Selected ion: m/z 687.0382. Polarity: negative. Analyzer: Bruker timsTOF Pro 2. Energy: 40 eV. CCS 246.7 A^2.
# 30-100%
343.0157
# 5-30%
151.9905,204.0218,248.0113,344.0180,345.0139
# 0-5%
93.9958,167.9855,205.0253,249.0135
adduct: [2M-H]-
formula: C13H13ClN2O5S
groups: amide; phenol; sulfonamide; benzene ring; furan; aryl chloride
smiles: c1(C)oc(S(=O)(=O)NC)cc1C(=O)Nc1ccc(Cl)cc1O
